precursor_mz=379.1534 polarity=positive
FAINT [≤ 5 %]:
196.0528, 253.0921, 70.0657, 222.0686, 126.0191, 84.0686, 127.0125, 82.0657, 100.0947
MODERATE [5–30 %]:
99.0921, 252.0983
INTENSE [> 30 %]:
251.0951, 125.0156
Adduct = [M+H]+
Candidate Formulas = C18H23ClN4O3 (+0.7 ppm), C14H27ClF3N2O2P (+2.8 ppm), C14H19ClN10O (+7.8 ppm), C18H28ClFO3S (+7.8 ppm), C18H22N2O7 (+9.1 ppm); 118 CHNOPSFCl formulas within 10 ppm
Formula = C18H23ClN4O3
Precursor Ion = C18H24ClN4O3+
Name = 2-(2-chlorophenyl)-1-(4-{[3-(1-methoxyethyl)-1,2,4-oxadiazol-5-yl]methyl}piperazin-1-yl)ethan-1-one
Smiles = COC(C)c1noc(CN2CCN(C(=O)Cc3ccccc3Cl)CC2)n1
Instrument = Bruker timsTOF Pro 2
Collision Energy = stepped 20/40/60 eV
Ccs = 185.3
